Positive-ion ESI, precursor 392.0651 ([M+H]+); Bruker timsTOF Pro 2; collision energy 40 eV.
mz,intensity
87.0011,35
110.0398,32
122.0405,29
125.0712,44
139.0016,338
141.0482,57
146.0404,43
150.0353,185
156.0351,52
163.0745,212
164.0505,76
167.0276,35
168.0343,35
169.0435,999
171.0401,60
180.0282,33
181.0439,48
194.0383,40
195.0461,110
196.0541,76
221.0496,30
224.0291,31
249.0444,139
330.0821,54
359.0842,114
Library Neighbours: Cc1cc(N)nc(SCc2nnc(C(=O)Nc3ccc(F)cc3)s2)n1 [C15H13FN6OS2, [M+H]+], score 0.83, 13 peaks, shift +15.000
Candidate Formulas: C17H20Cl2FNO2S (+0.6 ppm), C16H14FN5O2S2 (+1.4 ppm), C12H14ClF4N3O5 (+5.1 ppm), C17H17Cl2F2NO3 (+6.3 ppm), C13H15ClF5N3OS (+8.6 ppm); 190 CHNOPSFCl formulas within 10 ppm
Formula: C16H14FN5O2S2
Fragments: 224.0291 C9H7FN3OS+, 169.0435 C7H9N2OS+, 167.0276 C7H7N2OS+, 141.0482 C6H9N2S+, 125.0712 C6H9N2O+, 110.0398 C6H5FN+, 87.0011 C2H3N2S+
Smiles: Cc1nc(SCc2nnc(C(=O)Nc3ccc(F)cc3)s2)nc(O)c1C
